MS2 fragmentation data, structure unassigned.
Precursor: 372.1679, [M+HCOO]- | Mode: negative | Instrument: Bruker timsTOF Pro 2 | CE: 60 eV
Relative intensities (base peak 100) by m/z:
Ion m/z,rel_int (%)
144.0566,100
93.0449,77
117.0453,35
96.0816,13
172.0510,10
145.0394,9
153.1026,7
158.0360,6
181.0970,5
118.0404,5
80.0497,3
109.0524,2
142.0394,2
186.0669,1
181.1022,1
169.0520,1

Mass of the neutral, [M+HCOO]- basis: 372.1679 - 44.9982 = 327.1697 Da
Elemental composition C17H21N5O2 (+0.5 ppm, RDBE 10), picked from 28 formulas within 10 ppm.
Explained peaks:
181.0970 C9H13N2O2-, loss of C9H9N3O2
172.0510 C9H6N3O-, loss of C9H16N2O3
153.1026 C8H13N2O-, loss of C10H9N3O3
144.0566 C8H6N3-, loss of C10H16N2O4
117.0453 C7H5N2-, loss of C11H17N3O4
96.0816 C6H10N-, loss of C12H12N4O4
80.0497 C5H6N-, loss of C13H16N4O4
Explained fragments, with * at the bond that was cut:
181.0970 *C(=O)NC1C(=O)NCC1(CC)CC
172.0510 *C(=O)c1cnn(-c2cccnc2)c1
153.1026 *NC1C(=O)NCC1(CC)CC
144.0566 *c1cnn(-c2cccnc2)c1
Answer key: N-(4,4-diethyl-2-oxopyrrolidin-3-yl)-1-(pyridin-3-yl)-1H-pyrazole-4-carboxamide (C17H21N5O2); SMILES CCC1(CC)CNC(=O)C1NC(=O)c1cnn(-c2cccnc2)c1
